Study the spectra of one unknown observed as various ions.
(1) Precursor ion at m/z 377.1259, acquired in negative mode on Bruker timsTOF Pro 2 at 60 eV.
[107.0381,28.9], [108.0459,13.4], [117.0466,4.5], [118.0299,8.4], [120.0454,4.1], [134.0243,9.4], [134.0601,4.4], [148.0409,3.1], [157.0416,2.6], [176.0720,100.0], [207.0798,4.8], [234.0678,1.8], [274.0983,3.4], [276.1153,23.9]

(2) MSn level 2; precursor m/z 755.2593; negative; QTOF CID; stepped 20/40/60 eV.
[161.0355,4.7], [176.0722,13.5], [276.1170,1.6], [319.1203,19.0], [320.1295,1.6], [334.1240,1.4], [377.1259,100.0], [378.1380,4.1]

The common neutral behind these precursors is 378.1332 from 377.1259 as [M-H]-, 378.1333 from 755.2593 as [2M-H]-.
- Top-ranked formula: C20H18N4O4
- Assign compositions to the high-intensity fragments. from the [2M-H]- precursor, 377.1259 C20H17N4O4-, 319.1203 C18H15N4O2-, 176.0722 C10H10NO2-, 161.0355 C8H5N2O2-
- What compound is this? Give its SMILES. o1cnnc1-c1cccc(NC(=O)COc2ccc(N3CCCC3=O)cc2)c1
- Name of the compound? N-[3-(1,3,4-oxadiazol-2-yl)phenyl]-2-[4-(2-oxopyrrolidin-1-yl)phenoxy]acetamide
